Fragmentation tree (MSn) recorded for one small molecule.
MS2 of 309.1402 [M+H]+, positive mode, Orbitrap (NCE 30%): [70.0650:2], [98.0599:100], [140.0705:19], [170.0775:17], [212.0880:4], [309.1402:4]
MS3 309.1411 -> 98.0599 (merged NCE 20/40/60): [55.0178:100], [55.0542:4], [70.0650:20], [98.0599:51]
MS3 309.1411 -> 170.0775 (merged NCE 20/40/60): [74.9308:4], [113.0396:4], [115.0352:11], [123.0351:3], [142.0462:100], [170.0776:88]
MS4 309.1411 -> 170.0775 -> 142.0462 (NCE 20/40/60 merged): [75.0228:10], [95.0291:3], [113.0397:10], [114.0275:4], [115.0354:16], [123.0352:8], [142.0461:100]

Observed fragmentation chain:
C16H19F2N2O2+ -(C11H11F2NO)-> C5H8NO+
C16H19F2N2O2+ -(C7H9NO2)-> C9H10F2N+ -(C2H4)-> C7H6F2N+
Best-fit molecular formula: C16H18F2N2O2. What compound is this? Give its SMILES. O=C1CCCC(CC(=O)N2CCCc3cc(F)c(F)cc32)N1.
